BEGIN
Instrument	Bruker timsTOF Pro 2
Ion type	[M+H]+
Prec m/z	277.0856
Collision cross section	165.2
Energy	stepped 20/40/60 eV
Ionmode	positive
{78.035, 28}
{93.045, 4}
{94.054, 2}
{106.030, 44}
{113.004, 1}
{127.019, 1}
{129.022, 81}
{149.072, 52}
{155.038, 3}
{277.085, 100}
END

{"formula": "C13H13ClN4O", "name": "N-{2-[(3-chloropyridin-4-yl)amino]ethyl}pyridine-3-carboxamide", "smiles": "O=C(NCCNc1ccncc1Cl)c1cccnc1"}
